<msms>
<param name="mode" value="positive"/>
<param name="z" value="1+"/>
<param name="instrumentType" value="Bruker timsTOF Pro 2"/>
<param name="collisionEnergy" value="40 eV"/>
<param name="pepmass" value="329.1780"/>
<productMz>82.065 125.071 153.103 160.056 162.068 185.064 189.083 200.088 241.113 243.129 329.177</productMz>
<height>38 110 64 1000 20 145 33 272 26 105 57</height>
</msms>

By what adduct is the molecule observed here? [M+H]+. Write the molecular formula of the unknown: C18H21FN4O. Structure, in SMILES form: O=C1NCCN1C1CCN(Cc2cc(F)cc3cccnc23)CC1.
